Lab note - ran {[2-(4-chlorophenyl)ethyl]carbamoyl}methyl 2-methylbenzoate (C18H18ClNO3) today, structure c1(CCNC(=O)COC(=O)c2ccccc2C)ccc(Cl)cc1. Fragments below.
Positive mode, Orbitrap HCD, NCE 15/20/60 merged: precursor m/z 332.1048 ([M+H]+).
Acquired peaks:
65.0383 / 3, 91.0539 / 36, 109.0644 / 10, 119.0488 / 100
